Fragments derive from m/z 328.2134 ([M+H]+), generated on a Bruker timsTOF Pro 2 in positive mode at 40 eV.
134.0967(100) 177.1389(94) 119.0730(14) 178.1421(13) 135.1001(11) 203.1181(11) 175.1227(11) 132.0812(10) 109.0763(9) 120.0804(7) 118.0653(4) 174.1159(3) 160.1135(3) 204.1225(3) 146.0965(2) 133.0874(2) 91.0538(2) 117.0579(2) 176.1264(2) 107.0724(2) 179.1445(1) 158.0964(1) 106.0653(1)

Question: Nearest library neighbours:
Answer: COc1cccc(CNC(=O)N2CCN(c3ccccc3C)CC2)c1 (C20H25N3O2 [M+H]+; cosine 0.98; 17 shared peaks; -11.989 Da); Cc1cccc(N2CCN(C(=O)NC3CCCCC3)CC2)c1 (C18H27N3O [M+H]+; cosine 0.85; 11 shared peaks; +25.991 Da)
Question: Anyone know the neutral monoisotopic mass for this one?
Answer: 327.2059
Question: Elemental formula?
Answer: C18H25N5O
Question: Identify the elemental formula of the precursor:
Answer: C18H26N5O+
Question: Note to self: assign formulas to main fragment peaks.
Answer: 177.1389 C11H17N2+; 134.0967 C9H12N+; 119.0730 C8H9N+
Question: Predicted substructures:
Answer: aniline nitrogen; urea; benzene ring; piperazine; pyrazole
Question: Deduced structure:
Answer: Cc1ccccc1N1CCN(C(=O)NCCc2cnn(C)c2)CC1
